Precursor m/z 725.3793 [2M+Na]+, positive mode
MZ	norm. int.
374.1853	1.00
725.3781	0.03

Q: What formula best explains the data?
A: C21H25N3O2
Q: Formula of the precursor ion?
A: C42H50N6NaO4+
Q: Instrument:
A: Bruker timsTOF Pro 2
Q: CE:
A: 20 eV
Q: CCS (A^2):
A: 267.1
